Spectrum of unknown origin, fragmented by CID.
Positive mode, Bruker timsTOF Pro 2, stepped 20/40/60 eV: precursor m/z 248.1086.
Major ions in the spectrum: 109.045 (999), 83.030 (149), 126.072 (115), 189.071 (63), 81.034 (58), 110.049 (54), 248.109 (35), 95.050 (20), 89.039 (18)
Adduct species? [M+H]+
Which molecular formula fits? C14H14FNO2
Can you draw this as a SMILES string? O=C(CCc1ccco1)NCc1ccccc1F
